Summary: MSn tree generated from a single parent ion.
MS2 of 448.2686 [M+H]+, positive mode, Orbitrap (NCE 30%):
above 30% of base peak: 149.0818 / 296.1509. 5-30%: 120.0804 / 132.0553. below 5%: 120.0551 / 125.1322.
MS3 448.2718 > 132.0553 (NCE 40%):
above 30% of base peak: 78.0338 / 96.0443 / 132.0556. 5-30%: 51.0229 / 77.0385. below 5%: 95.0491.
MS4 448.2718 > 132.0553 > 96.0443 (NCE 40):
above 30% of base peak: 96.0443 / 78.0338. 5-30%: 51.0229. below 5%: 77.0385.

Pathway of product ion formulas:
C26H34N5O2+ -(C19H28N2O2)-> C7H6N3+
- Elemental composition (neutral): C26H33N5O2
- Give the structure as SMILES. CC(C)C1CCC(C(=O)NC(Cc2ccccc2)C(=O)NCc2nnc3ccccn23)CC1
